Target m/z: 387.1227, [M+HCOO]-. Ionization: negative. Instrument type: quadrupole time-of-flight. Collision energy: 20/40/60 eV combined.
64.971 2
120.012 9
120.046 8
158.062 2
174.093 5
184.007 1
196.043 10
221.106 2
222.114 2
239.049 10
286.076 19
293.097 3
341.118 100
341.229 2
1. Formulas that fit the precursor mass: C14H24ClFO6 (-0.1 ppm), C10H23ClN6O3S (+1.2 ppm), C15H22N2O5S (-1.3 ppm), C15H28ClFOS2 (-2.7 ppm), C11H13F3N10 (-9.3 ppm); 73 CHNOPSFCl formulas within 10 ppm
2. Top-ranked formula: C15H22N2O5S
3. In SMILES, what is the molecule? C=CCNS(=O)(=O)c1cccc(C(=O)NCC(C)(CO)CO)c1
4. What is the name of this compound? N-[3-hydroxy-2-(hydroxymethyl)-2-methylpropyl]-3-[(prop-2-en-1-yl)sulfamoyl]benzamide
